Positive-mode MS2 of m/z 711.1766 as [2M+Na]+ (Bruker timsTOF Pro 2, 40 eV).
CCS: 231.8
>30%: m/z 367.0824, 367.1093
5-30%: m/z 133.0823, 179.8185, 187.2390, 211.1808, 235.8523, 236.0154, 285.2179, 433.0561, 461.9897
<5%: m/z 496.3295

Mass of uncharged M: 344.0939. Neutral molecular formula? C15H18ClFN2O4.
